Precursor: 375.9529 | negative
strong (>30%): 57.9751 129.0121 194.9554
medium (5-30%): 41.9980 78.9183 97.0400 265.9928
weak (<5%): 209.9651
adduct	[M+Cl]-
formula	C12H12BrN3O2S
fragments	78.9183 Br-, 57.9751 CNS-, 41.9980 CNO-
diagnostic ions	78.9183 = bromide, 41.9980 = cyanate
groups	amide; thioether; benzene ring; aryl bromide
smiles	CCc1nnc(SCC(=O)Nc2cccc(Br)c2)o1
instrument	Orbitrap ID-X
collision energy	60% (normalized)
